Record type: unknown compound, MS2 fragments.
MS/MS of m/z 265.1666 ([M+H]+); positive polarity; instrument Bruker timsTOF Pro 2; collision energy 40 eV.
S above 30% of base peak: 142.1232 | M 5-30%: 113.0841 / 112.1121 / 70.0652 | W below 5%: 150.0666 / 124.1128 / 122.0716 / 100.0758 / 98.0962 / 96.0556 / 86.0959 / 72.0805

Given [M+H]+, one obtains M = 265.1666 - 1.0073 = 264.1593 Da.
Mass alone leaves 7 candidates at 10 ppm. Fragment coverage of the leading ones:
C13H20N4O2 +2.6 ppm, 100%
C11H25N2O3P -3.6 ppm, 100%
C8H21ClN8 +5.9 ppm, 97%
Tied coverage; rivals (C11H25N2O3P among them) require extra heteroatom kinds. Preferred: C13H20N4O2, +2.6 ppm, RDBE 6.
Annotated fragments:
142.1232 C8H16NO+, loss of C5H5N3O
112.1121 C7H14N+, loss of C6H7N3O2
100.0758 C5H10NO+, loss of C8H11N3O; methylene-morpholinium
98.0962 C6H12N+, loss of C7H9N3O2
70.0652 C4H8N+, loss of C9H13N3O2
What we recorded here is 2-(2-ethylmorpholin-4-yl)-N-(pyrimidin-2-yl)propanamide, with formula C13H20N4O2 and SMILES CCC1CN(C(C)C(=O)Nc2ncccn2)CCO1.
